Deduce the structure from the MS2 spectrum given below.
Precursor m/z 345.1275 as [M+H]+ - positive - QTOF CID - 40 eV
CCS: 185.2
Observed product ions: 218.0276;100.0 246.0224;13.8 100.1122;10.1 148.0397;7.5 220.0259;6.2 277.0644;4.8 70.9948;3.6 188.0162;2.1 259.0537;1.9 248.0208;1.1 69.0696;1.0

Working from [M+H]+: M = 345.1275 - 1.0073 = 344.1202 Da.
Elemental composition C18H20N2O3S (+2.2 ppm, RDBE 10), picked from 81 formulas within 10 ppm.
Consistent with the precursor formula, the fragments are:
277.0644 C13H13N2O3S+, loss of C5H8
246.0224 C12H8NO3S+, loss of C6H13N
218.0276 C11H8NO2S+, loss of C7H13NO
100.1122 C6H14N+, loss of C12H7NO3S
Confirmed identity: 2-[2-(1,3-dioxaindan-5-yl)-1,3-thiazol-4-yl]-N-cyclopentyl-N-methylacetamide, C18H20N2O3S, CN(C(=O)Cc1csc(-c2ccc3c(c2)OCO3)n1)C1CCCC1
